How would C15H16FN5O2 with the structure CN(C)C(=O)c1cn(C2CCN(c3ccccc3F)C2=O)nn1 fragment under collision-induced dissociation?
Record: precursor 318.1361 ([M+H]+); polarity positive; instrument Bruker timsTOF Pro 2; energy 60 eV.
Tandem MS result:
strong (>30%): 95.029 [C6H4F+] 122.040 [C7H5FN+] 178.067 [C10H9FNO+]
medium (5-30%): 75.022 [C6H3+] 77.038 [C6H5+] 102.034 [C7H4N+] 103.054 [C8H7+] 109.045 [C7H6F+] 111.048 [C6H6FN+] 124.056 [C7H7FN+] 130.065 [C9H8N+] 133.046 [C9H6F+] 135.048 [C8H6FN+] 137.027 148.056 [C9H7FN+] 150.072 [C9H9FN+]
